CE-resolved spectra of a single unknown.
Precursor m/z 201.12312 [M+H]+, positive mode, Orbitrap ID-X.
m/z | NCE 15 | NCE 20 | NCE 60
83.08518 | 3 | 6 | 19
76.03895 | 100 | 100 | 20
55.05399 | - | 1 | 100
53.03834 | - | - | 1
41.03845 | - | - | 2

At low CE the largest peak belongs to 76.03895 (C2H6NO2+); by high CE, 55.05399 (C4H7+) is largest.
Main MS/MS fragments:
83.08518 C6H11+; 76.03895 C2H6NO2+; 55.05399 C4H7+
Which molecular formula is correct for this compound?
C9H16N2O3
Assigned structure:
C1(NC(=O)NCC(=O)O)CCCCC1
Name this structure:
N-[(CYCLOHEXYLAMINO)CARBONYL]GLYCINE
